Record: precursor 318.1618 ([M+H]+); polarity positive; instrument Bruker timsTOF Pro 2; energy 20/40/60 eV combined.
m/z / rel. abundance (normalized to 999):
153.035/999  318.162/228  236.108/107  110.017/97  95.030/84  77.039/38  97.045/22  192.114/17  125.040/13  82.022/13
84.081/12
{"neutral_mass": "317.1540", "precursor_ion": "C17H21FN3O2+", "fragments": "236.108 C13H15FNO2+, 153.035 C8H6FO2+, 95.030 C6H4F+, 77.039 C6H5+", "diagnostic_ions": "77.039 = phenyl", "formula": "C17H20FN3O2", "rdbe": "9", "groups": "amide, methoxy, benzene ring, piperidine, pyrazole, aryl fluoride", "smiles": "C1C(n2cc(C)cn2)CCCN1C(=O)c1ccc(OC)cc1F"}
